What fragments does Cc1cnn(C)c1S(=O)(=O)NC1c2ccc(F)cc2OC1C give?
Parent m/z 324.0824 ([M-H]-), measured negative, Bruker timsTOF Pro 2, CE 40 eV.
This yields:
68.0505   7 | 95.0618   100 | 159.0234   31 | 174.0350   8
CCS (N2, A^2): 166.4
